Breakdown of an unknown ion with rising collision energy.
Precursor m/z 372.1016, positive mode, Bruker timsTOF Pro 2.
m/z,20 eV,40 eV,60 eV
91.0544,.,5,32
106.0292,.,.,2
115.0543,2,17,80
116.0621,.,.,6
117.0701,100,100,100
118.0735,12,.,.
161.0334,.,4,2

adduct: [M+H]+
formula: C18H17N3O4S
smiles: CN(C1Cc2ccccc2C1)S(=O)(=O)c1ccc2[nH]c(=O)[nH]c(=O)c2c1
